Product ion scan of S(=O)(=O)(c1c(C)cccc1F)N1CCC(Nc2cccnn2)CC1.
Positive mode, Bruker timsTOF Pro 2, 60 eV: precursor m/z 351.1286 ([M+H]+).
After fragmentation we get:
82.066 2 C5H8N+
83.030 19
89.040 2
96.056 9
109.046 100 C7H6F+
125.040 3
137.052 8
173.007 10 C7H6FO2S+
